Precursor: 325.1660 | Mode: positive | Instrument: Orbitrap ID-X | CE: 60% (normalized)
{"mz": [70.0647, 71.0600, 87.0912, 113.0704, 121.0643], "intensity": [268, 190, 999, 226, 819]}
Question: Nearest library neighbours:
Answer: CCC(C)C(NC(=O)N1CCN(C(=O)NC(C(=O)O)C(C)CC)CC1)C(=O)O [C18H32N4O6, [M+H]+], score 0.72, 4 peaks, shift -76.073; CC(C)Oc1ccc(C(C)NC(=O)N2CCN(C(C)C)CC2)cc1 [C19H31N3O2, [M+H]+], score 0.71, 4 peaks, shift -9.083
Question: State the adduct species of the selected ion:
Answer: [M+H]+
Question: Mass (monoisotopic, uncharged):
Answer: 324.1586
Question: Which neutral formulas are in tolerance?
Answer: C18H20N4O2 (+0.3 ppm), C15H29FO2S2 (-1.8 ppm), C11H20N10S (-1.8 ppm); 17 CHNOPSFCl formulas within 5 ppm
Question: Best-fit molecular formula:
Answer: C18H20N4O2
Question: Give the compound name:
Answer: 1,4-Piperazinedicarboxanilide
Question: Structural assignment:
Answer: O=C(Nc1ccccc1)N1CCN(C(=O)Nc2ccccc2)CC1
